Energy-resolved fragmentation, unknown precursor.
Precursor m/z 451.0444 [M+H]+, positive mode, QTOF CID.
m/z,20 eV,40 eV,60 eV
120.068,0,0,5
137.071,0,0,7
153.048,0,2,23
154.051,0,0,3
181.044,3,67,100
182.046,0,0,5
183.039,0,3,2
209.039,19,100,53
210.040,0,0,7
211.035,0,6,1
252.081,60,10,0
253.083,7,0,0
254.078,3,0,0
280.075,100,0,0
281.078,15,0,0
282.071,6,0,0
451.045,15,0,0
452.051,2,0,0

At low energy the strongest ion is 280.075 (C12H14N3O3S+), but at high energy 181.044 (C8H9N2OS+) outgrows it.
1. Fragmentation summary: 280.075 C12H14N3O3S+, 252.081 C11H14N3O2S+, 181.044 C8H9N2OS+, 153.048 C7H9N2S+
2. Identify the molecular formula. C18H19BrN4O3S
3. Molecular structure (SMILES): CN(CC(=O)Nc1ccccc1Br)C(=O)Cc1csc(N2CCCC2=O)n1
